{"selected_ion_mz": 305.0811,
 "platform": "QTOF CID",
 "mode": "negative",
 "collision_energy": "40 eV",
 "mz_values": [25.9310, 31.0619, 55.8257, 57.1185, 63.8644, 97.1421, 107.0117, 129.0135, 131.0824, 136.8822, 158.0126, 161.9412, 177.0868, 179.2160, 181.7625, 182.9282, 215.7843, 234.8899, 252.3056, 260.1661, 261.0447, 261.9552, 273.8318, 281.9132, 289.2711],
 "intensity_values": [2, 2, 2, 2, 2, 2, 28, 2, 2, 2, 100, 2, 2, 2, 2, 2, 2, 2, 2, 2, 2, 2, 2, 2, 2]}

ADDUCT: [M-H]-
NEUTRAL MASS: 306.0884
PRECURSOR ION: C14H14ClN4O2-
FRAGMENTS: 158.0126 C5H5ClN3O-
FORMULA: C14H15ClN4O2
RDBE: 9
GROUPS: amide; methoxy; benzene ring; pyrimidine; aryl chloride
SMILES: CNC(=O)c1cccc(CNc2nc(OC)ncc2Cl)c1
